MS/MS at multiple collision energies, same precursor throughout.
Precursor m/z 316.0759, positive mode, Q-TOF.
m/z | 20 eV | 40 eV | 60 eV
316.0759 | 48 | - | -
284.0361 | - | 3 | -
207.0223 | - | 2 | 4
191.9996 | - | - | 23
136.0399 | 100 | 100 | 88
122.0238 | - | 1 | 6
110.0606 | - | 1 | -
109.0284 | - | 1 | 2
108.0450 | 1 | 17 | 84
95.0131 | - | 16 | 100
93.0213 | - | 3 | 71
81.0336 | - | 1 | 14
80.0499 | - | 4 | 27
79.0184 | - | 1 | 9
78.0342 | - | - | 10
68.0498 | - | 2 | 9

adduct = [M+H]+
fragments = 191.9996 C8H4N2O2S+; 136.0399 C7H6NO2+; 108.0450 C6H6NO+; 93.0213 C5H3NO+; 80.0499 C5H6N+
formula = C15H13N3O3S
smiles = n1cc(C(=O)Nc2nc3c(OC)cccc3s2)ccc1OC
